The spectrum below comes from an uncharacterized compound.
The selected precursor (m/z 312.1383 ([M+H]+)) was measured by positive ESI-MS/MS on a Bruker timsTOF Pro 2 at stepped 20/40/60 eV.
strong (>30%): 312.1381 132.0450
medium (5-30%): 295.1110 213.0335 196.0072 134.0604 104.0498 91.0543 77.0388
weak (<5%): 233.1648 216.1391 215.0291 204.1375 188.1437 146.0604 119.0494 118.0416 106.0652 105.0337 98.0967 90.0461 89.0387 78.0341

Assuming [M+H]+, what neutral mass results? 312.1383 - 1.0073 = 311.1310 Da.
Elemental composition C14H21N3O3S (+2.1 ppm, RDBE 6), picked from 34 formulas within 10 ppm.
Assign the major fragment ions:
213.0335 C8H9N2O3S+, loss of C6H13N
196.0072 C8H6NO3S+, loss of C6H16N2
132.0450 C8H6NO+, loss of C6H16N2O2S
104.0498 C7H6N+, loss of C7H16N2O3S
91.0543 C7H7+, loss of C7H15N3O3S; benzyl/tropylium
Candidate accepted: CC1CCCCN1C(=O)c1ccc(CNS(N)(=O)=O)cc1, C14H21N3O3S.
